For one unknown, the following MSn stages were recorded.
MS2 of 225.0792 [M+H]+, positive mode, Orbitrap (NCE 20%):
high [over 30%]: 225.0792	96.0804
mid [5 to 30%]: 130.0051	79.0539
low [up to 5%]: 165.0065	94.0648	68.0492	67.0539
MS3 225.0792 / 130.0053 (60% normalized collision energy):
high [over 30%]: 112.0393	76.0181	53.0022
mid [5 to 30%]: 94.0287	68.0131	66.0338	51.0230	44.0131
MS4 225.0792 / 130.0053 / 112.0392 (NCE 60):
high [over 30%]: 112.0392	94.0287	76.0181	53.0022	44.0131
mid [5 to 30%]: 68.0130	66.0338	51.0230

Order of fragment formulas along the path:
C11H14ClN2O+, minus C6H9N gives C5H5ClNO+
- Top-ranked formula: C11H13ClN2O
- Name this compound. Ropanicant
- Report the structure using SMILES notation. Clc1ccc(OCC2CC3CC3N2)cn1
